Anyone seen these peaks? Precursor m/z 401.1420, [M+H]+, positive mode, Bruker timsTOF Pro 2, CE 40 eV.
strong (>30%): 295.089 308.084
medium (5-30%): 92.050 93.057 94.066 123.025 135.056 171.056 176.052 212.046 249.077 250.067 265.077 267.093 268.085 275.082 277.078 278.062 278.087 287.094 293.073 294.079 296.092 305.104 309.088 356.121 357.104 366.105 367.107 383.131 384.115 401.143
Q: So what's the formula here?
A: C23H17FN4O2
Q: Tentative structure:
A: O=C1c2[nH]nc(-c3ccccc3O)c2C(c2ccc(F)cc2)N1Cc1cccnc1
Q: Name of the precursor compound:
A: 4-(4-fluorophenyl)-3-(2-hydroxyphenyl)-5-[(pyridin-3-yl)methyl]-1H,4H,5H,6H-pyrrolo[3,4-c]pyrazol-6-one
